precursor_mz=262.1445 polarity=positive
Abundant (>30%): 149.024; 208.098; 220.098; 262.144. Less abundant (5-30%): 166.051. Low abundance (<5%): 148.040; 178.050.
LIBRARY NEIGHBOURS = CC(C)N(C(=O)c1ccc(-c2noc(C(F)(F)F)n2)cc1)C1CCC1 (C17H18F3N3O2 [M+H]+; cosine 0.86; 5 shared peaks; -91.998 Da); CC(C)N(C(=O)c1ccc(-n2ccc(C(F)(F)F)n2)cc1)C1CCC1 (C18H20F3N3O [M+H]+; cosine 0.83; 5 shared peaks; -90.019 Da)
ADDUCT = [M+H]+
FORMULA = C15H19NO3
SMILES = CC(C)N(C(=O)c1cccc(C(=O)O)c1)C1CCC1
INSTRUMENT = Bruker timsTOF Pro 2
COLLISION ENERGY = 20 eV
CCS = 161.6
